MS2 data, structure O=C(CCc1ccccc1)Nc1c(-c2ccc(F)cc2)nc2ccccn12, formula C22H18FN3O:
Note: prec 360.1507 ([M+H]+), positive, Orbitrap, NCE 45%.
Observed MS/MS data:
105.0697,100 <C8H9+>
228.0933,49 <C13H11FN3+>
91.0541,30 <C7H7+>
201.0823,21
360.1504,20 <C22H19FN3O+>
227.0855,15
134.0399,15
